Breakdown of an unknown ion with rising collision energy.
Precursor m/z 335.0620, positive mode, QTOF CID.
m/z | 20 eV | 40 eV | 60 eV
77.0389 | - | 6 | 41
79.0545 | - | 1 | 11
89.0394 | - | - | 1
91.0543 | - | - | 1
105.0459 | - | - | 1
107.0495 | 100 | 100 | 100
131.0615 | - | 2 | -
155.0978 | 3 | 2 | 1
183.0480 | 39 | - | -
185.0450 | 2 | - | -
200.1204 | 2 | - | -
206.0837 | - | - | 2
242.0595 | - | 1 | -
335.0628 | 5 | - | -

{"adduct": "[M+H]+", "fragments": "183.0480 C9H11O2S+, 79.0545 C6H7+, 77.0389 C6H5+", "formula": "C16H15ClN2O2S", "smiles": "CCS(=O)(=O)c1ccc(CNc2c(Cl)cccc2C#N)cc1"}
